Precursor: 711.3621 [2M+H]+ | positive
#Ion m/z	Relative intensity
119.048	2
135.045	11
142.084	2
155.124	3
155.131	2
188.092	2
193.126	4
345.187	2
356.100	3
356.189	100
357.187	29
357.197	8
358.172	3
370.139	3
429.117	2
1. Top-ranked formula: C21H25NO4
2. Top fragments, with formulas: 356.189 C21H26NO4+; 135.045 C8H7O2+
3. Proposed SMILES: CCOc1cc2c(cc1OCC)CN(C(=O)c1cccc(CO)c1)CC2
4. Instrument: Bruker timsTOF Pro 2
5. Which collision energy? 40 eV
6. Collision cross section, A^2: 266.2
